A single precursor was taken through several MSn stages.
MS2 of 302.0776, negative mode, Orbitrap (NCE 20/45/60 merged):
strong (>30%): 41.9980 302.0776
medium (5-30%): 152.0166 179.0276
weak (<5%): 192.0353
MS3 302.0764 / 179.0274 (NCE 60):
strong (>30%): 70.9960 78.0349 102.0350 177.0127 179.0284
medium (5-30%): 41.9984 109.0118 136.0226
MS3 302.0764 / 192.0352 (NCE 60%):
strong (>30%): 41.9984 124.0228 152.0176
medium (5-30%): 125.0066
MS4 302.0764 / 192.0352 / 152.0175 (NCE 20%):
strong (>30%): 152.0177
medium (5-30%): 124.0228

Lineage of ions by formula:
C15H13FN3OS-, minus C7H6FN gives C8H7N2OS-
C15H13FN3OS-, minus C6H5FN gives C9H8N2OS-, minus C2H2N gives C7H6NOS-
{"adduct": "[M-H]-", "formula": "C15H14FN3OS", "smiles": "Cc1sc2nc(CNc3ccc(F)cc3)[nH]c(=O)c2c1C"}
